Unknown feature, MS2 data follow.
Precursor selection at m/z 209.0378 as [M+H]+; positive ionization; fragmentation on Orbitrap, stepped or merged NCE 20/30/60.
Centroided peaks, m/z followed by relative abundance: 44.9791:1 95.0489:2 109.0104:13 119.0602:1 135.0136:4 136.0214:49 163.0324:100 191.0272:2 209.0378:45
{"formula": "C9H8N2O2S", "smiles": "O=C(O)CNc1nc2ccccc2s1"}
